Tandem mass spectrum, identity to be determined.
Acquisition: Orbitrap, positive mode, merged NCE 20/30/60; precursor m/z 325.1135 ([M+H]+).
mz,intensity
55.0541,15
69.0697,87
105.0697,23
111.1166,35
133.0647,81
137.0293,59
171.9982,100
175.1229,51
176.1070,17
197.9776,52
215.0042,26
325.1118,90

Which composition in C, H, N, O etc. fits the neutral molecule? C16H21ClN2OS. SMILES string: CC1CCCC(NC(=O)c2cc3sc(Cl)cc3n2C)C1C.
